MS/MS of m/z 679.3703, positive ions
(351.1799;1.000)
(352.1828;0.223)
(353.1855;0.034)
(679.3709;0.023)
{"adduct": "[2M+Na]+", "formula": "C18H24N4O2", "rdbe": "9", "instrument": "Bruker timsTOF Pro 2", "collision_energy": "20 eV", "ccs": "256.5"}
